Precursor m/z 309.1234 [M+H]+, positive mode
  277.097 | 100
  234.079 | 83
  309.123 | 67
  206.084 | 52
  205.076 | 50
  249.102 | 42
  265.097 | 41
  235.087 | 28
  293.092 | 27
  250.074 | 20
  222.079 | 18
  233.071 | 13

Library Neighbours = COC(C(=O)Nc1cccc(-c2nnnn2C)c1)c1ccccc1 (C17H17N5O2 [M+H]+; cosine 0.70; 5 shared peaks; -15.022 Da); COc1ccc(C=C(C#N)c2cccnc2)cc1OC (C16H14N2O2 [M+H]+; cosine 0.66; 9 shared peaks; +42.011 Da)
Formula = C18H16N2O3
Smiles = COc1ccc(-c2cncnc2-c2ccc(OC)cc2O)cc1
Instrument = Orbitrap ID-X, MSn scans merged into one pseudo-MS2
Collision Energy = stepped or merged NCE 20/40/60
